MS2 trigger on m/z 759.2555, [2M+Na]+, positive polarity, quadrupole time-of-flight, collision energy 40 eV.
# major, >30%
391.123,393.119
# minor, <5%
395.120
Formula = C18H25ClN2O2S
Rdbe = 7
